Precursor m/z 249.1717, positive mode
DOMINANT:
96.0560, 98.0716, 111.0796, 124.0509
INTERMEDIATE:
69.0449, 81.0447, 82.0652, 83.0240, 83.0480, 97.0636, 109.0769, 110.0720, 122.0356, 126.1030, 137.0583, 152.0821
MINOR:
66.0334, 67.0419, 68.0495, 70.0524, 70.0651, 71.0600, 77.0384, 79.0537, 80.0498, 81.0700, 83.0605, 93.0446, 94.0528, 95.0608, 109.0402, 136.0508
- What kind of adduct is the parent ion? [M+H]+
- Possible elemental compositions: C10H21FN4O2 (-1.7 ppm), C13H20N4O (+2.9 ppm), C11H25N2O2P (-3.8 ppm), C12H25ClN2O (-4.5 ppm), C13H28S2 (+4.8 ppm); 6 CHNOPSFCl formulas within 10 ppm
- What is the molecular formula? C13H20N4O
- Product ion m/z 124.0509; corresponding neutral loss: C8H15N
- Inferred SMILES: CCc1cc(NC(=O)NC2CC3CC3C2)n(C)n1
- Identity: 3-{bicyclo[3.1.0]hexan-3-yl}-1-(3-ethyl-1-methyl-1H-pyrazol-5-yl)urea
- MS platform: Bruker timsTOF Pro 2
- Which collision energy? 60 eV
- CCS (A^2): 166.0
